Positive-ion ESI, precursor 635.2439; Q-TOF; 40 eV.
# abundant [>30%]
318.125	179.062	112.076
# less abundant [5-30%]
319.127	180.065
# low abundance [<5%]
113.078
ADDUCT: [2M+H]+
NEUTRAL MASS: 317.1176
FORMULA: C16H16FN3O3
SMILES: CN1C(=O)CCCC1C(=O)Nc1nc(-c2ccccc2F)co1
